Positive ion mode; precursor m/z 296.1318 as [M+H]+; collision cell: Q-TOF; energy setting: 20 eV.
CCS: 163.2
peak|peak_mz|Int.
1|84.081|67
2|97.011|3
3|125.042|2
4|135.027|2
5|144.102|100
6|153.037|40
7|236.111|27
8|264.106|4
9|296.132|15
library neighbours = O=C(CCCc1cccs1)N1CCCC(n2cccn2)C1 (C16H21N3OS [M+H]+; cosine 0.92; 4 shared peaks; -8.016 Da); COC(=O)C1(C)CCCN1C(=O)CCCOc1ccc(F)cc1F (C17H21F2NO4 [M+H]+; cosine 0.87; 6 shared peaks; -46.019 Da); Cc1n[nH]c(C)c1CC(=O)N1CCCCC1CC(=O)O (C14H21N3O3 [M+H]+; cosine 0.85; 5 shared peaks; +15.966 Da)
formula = C15H21NO3S
fragments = 264.106 C14H18NO2S+, 236.111 C13H18NOS+, 153.037 C8H9OS+, 144.102 C7H14NO2+, 84.081 C5H10N+
smiles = COC(=O)C1(C)CCCN1C(=O)CCCc1cccs1
